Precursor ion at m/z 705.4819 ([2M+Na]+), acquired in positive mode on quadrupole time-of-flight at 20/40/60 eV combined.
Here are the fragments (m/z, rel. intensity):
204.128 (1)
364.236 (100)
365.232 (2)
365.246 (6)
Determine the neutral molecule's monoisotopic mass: 341.2467
Formula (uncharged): C21H31N3O
What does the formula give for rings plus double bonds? 8
